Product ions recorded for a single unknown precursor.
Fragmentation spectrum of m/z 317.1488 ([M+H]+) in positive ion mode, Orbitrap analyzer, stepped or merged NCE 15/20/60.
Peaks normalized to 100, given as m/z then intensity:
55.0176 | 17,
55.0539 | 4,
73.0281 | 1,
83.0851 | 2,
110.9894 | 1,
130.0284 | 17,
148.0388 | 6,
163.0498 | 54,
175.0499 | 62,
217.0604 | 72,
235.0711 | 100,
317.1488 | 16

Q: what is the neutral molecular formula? C17H20N2O4
Give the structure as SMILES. O=C(CCn1[nH]c(=O)c2ccccc2c1=O)OC1CCCCC1
